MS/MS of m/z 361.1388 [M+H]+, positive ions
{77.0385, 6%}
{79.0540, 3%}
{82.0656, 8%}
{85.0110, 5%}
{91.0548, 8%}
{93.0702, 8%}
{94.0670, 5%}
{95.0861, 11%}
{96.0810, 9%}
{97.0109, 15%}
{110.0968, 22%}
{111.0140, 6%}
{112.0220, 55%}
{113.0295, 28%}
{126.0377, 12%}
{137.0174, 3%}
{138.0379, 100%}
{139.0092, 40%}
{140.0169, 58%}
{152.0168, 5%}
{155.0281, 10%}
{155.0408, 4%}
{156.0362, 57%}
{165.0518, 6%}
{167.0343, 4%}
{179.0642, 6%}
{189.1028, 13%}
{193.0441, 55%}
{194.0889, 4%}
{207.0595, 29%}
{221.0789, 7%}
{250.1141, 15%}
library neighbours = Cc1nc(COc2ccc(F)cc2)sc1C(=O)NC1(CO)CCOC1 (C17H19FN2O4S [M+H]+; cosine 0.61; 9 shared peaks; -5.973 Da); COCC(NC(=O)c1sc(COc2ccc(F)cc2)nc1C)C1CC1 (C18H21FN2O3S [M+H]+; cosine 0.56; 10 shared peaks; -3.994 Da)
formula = C19H21FN2O2S
smiles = Cc1nc(COc2ccc(F)cc2)sc1C(=O)NCC1(C2CC2)CC1
instrument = Bruker timsTOF Pro 2
collision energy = 40 eV
ccs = 195.2
